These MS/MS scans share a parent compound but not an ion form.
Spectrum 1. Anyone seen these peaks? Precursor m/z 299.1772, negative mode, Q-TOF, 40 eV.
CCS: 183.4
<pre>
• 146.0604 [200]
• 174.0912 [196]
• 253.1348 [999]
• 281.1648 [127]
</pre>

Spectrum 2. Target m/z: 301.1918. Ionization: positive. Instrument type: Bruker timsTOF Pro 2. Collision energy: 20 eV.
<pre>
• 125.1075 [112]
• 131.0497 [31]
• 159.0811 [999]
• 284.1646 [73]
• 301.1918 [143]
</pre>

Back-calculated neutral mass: 300.1845 from 299.1772 as [M-H]-, 300.1845 from 301.1918 as [M+H]+.
{"formula": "C18H24N2O2", "fragments": "from the [M-H]- precursor, 281.1648 C18H21N2O-, 253.1348 C16H17N2O-, 174.0912 C11H12NO-, 146.0604 C9H8NO-", "smiles": "NC(=O)C1CCCC(NC(=O)c2ccc(C3CCC3)cc2)C1"}
